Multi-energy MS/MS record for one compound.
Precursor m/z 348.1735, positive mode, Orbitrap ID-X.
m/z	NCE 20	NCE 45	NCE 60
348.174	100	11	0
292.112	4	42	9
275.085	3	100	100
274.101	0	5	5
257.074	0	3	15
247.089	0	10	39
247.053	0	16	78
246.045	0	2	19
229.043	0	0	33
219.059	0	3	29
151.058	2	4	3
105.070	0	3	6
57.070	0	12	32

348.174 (C18H26N3O2S+) dominates at low energy and 275.085 (C14H15N2O2S+) at high energy.
Q: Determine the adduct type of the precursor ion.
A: [M+H]+
Q: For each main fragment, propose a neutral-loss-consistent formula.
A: 292.112 C14H18N3O2S+, 275.085 C14H15N2O2S+, 257.074 C14H13N2OS+, 247.089 C13H15N2OS+, 247.053 C12H11N2O2S+, 246.045 C12H10N2O2S+, 229.043 C12H9N2OS+, 219.059 C11H11N2OS+
Q: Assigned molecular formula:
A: C18H25N3O2S
Q: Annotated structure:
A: CCOc1ccc2nc(N3CCC(C(=O)NC(C)(C)C)C3)sc2c1
Q: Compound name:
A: N-tert-butyl-1-(6-ethoxy-1,3-benzothiazol-2-yl)pyrrolidine-3-carboxamide
